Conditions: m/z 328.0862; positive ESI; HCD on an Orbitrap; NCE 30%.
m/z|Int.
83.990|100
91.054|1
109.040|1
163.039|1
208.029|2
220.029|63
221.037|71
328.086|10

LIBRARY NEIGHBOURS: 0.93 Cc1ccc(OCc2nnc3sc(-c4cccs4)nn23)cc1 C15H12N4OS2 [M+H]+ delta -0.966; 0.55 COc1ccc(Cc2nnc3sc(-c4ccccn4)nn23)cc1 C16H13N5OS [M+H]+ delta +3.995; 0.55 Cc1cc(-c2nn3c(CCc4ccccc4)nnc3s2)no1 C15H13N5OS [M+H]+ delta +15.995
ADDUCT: [M+H]+
CANDIDATE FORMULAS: C15H13N5O2S (-0.2 ppm), C13H7F2N9 (-1.0 ppm), C14H15ClFN3O3 (+1.0 ppm), C13H15FN3O4P (+1.5 ppm), C10H19ClF4NO2P (+3.4 ppm); 36 CHNOPSFCl formulas within 5 ppm
FORMULA: C15H13N5O2S
PRECURSOR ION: C15H14N5O2S+
SMILES: Cc1ccc(OCc2nnc3sc(-c4cc(C)on4)nn23)cc1
